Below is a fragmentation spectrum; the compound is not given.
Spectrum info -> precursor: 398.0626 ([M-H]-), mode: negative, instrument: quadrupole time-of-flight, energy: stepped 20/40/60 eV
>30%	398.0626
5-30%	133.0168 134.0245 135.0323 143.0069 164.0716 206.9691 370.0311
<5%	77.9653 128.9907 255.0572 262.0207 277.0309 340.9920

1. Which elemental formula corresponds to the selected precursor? C18H18ClFNO4S-
2. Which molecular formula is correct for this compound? C18H19ClFNO4S
3. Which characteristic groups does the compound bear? sulfonamide, benzene ring, aryl fluoride, aryl chloride
4. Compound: 1-(4-chloro-3-fluorophenyl)-N-(6-ethoxy-3,4-dihydro-2H-1-benzopyran-4-yl)methanesulfonamide
5. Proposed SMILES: CCOc1ccc2c(c1)C(NS(=O)(=O)Cc1ccc(Cl)c(F)c1)CCO2
